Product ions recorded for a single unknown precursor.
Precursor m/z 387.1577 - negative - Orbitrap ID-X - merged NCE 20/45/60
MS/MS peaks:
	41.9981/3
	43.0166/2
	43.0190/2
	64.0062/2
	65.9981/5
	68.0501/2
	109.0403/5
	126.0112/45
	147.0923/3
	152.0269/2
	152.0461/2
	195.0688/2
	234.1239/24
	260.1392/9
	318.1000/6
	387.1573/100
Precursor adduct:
[M-H]-
Which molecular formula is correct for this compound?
C20H25ClN4O2
Structural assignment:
O=c1cc(N2CCN(c3cccc(Cl)c3)CC2)[nH]c(=O)n1C1CCCCC1
